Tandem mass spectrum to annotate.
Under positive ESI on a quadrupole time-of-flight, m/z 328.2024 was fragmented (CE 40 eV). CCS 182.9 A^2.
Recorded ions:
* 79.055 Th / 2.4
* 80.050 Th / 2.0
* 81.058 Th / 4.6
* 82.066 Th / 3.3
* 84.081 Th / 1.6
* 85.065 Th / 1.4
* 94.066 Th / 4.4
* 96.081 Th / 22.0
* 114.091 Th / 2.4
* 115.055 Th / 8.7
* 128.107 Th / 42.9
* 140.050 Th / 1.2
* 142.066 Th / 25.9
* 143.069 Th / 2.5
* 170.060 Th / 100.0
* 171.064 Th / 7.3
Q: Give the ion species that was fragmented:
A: [M+H]+
Q: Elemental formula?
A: C19H25N3O2
Q: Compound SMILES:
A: COC1CC(CN(C)C(=O)c2ccc3nc(C)ccc3c2)N(C)C1
Q: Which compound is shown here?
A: N-{[(2S,4S)-4-methoxy-1-methylpyrrolidin-2-yl]methyl}-N,2-dimethylquinoline-6-carboxamide
